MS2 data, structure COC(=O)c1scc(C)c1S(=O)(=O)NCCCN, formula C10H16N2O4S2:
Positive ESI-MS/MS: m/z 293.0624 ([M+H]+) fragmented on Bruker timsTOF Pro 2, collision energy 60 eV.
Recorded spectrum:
strong (>30%): 96.0037 [C5H4S+] 111.9984 [C5H4OS+] 123.9986 [C6H4OS+] 139.9935 [C6H4O2S+] 168.9420 [C6HO2S2+] 170.9576 [C6H3O2S2+]
medium (5-30%): 84.0039 94.9957 [C5H3S+] 122.0066 125.0059 [C6H5OS+] 142.9626 [C5H3OS2+] 215.9794 [C7H6NO3S2+]
